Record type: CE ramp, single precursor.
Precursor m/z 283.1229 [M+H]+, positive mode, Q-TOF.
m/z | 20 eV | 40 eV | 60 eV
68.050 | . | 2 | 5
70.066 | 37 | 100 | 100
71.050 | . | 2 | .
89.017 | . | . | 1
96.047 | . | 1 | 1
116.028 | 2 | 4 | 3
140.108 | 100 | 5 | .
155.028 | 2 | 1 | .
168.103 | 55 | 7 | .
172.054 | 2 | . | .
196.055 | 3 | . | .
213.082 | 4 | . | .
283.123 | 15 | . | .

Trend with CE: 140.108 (C8H14NO+) dominant early, 70.066 (C4H8N+) dominant late.
{"fragments": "168.103 C9H14NO2+; 140.108 C8H14NO+; 70.066 C4H8N+", "formula": "C12H18N4O2S", "smiles": "CCCC(=O)N1CCCC1C(=O)Nc1nc(C)ns1"}
